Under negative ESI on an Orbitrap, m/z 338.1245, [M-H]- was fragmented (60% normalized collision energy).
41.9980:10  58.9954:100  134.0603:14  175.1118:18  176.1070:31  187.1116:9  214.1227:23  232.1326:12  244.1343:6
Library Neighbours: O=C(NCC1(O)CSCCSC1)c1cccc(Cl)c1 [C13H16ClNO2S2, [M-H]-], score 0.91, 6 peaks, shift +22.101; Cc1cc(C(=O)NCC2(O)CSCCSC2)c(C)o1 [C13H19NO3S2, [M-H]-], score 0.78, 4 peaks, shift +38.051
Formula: C17H25NO2S2
Smiles: CC(C)(C)c1ccc(C(=O)NCC2(O)CSCCSC2)cc1
